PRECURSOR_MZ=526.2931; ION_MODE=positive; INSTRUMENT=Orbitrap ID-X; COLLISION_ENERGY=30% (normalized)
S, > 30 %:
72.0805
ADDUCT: [M+H]+
FORMULA: C30H35N7O2
SMILES: C=CC(=O)Nc1cc(Nc2nccc(-c3cn(C4CC4)c4ccccc34)n2)c(OC)cc1N(C)CCN(C)C
NAME: Almonertinib
